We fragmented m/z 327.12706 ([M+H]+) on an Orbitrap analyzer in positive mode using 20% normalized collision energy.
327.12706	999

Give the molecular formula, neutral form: C17H18N4OS. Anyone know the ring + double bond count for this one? 11.
